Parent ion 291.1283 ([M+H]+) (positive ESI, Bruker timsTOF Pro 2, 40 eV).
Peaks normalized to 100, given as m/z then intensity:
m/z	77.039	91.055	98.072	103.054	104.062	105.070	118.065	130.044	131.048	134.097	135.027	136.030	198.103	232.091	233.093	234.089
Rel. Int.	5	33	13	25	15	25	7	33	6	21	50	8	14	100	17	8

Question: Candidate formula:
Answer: C14H18N4OS
Question: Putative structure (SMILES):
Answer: CCc1nnc(SC(Cc2ccccc2)C(=O)NC)[nH]1
